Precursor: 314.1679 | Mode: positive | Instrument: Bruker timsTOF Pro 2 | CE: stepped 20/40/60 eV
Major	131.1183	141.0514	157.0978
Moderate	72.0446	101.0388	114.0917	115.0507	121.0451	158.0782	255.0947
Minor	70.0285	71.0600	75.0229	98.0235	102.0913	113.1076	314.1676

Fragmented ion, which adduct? [M+H]+
What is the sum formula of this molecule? C15H21F2N3O2
Groups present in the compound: amide; urea; benzene ring; aryl fluoride
Structural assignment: CC(C)NC(=O)CCNC(=O)NCCc1ccc(F)cc1F
